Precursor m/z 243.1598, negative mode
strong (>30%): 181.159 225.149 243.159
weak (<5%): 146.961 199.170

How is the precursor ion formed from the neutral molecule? [M-H]-. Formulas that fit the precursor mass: C13H24O4 (-1.6 ppm), C14H25FS (+4.0 ppm). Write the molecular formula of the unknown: C13H24O4. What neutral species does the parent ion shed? H2O (water) to 225.149. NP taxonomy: Fatty acids > Fatty Acids and Conjugates > Dicarboxylic acids. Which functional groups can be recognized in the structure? carboxylic acid, long alkyl chain. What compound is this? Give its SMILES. O=C(O)CCCCCCCCCCCC(=O)O. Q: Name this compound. Tridecanedioic acid. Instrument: Orbitrap ID-X. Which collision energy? 30% (normalized).
